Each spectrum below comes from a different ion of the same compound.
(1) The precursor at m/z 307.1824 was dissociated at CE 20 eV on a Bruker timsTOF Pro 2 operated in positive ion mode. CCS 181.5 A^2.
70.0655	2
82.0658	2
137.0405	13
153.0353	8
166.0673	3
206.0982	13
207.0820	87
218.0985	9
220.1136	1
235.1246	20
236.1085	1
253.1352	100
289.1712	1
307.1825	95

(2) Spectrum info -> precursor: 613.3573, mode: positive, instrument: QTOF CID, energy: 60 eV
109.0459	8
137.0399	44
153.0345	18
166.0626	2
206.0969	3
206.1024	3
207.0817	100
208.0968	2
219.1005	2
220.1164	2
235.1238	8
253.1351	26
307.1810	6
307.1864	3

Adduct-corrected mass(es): 306.1751 from 307.1824 as [M+H]+; 306.1750 from 613.3573 as [2M+H]+.
Formula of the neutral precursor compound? C17H23FN2O2. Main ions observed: from the [M+H]+ precursor, 253.1352 C13H18FN2O2+, 235.1246 C13H16FN2O+, 207.0820 C12H12FO2+, 206.0982 C12H13FNO+, 137.0405 C8H6FO+. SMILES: c1(C(=O)N2CCC(CN)C2)ccc(F)c(COCC2CC2)c1.
